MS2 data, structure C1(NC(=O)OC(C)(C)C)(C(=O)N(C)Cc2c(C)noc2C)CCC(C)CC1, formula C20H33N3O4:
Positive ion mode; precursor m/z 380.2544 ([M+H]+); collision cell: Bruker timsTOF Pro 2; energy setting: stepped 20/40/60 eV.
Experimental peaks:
68.050;0.36  95.086;0.09  110.060;1.00  112.112;0.90  154.123;0.20  171.150;0.98  183.150;0.04  215.140;0.80  280.203;0.39  324.192;0.18  380.255;0.13
CCS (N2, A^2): 190.1
